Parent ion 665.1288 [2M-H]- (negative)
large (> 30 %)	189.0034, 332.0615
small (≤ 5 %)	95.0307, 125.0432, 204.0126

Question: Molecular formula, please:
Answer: C13H16FNO6S
Question: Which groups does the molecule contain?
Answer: carboxylic acid, methoxy, sulfonamide, benzene ring, aryl fluoride
Question: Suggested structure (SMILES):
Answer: COc1ccc(F)cc1S(=O)(=O)NC(C(=O)O)C1CCOC1
Question: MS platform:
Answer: Bruker timsTOF Pro 2
Question: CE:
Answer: 40 eV
Question: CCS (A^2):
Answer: 233.7
